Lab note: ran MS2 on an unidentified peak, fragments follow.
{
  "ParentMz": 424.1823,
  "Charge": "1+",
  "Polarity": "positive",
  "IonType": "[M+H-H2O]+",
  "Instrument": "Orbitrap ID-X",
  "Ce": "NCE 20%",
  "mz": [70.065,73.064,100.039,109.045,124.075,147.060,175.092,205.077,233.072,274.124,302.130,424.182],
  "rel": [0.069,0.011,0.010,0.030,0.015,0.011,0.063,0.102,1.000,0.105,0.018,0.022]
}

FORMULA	C24H25F2N3O3
SMILES	Cc1cc(-c2noc(CCC(=O)N3CCCC3CC(O)c3ccc(F)cc3)n2)ccc1F
